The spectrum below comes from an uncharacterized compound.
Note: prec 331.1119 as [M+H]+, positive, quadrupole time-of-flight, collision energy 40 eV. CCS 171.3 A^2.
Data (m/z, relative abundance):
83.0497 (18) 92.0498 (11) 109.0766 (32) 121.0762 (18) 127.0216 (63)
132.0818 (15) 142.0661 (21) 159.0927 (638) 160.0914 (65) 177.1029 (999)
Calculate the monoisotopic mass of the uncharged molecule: 330.1038. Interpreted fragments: 177.1029 C10H13N2O+; 159.0927 C10H11N2+; 127.0216 C6H7OS+. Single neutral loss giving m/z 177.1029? C7H6O2S. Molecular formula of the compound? C17H18N2O3S. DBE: 10. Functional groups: amide, lactam, thioether, benzene ring, furan. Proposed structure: Cc1occc1SCC(=O)Nc1ccccc1N1CCCC1=O.
